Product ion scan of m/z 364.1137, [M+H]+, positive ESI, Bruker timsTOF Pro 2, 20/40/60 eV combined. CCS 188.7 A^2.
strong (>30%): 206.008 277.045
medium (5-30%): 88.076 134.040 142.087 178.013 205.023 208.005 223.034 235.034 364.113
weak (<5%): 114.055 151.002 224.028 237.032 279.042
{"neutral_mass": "363.1053", "fragments": "277.045 C13H10FN2O2S+; 235.034 C11H8FN2OS+; 206.008 C10H5FNOS+", "neutral_losses": "C4H9NO (morpholine) to 277.045", "formula": "C17H18FN3O3S", "rdbe": "10", "smiles": "O=C(NCCC(=O)N1CCOCC1)c1csc(-c2ccccc2F)n1"}
